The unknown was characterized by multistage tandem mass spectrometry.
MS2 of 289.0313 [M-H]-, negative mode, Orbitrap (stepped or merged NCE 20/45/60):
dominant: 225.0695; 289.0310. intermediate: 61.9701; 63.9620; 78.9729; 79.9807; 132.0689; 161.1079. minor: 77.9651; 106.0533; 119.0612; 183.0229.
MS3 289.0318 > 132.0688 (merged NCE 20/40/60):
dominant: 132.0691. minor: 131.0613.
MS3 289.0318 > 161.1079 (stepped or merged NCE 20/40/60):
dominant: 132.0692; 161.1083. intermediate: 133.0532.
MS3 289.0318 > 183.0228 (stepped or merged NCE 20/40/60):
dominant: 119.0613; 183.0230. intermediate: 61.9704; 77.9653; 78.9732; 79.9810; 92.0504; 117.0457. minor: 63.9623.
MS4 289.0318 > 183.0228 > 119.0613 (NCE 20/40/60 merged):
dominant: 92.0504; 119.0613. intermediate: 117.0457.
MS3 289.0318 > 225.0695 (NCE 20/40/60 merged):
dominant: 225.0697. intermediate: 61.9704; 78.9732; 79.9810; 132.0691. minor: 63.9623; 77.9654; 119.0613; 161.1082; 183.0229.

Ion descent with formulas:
C10H13N2O4S2- -(C3H6O2S)-> C7H7N2O2S-
C10H13N2O4S2- -(O2S)-> C10H13N2O2S-
FORMULA	C10H14N2O4S2
CLASS	Sulfanilides
NAME	sultiame
SMILES	NS(=O)(=O)c1ccc(N2CCCCS2(=O)=O)cc1
